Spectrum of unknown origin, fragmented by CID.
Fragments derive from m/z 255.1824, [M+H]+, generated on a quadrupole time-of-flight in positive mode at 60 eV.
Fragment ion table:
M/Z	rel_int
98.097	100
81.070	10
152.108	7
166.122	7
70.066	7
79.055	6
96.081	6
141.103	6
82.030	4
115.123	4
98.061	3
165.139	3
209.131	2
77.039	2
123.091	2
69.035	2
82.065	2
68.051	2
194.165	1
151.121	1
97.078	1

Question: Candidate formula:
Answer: C12H22N4O2
Question: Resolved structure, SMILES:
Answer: NC(=O)NCC1CCCCN1C(=O)C1CCNC1
Question: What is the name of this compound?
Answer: {[1-(pyrrolidine-3-carbonyl)piperidin-2-yl]methyl}urea
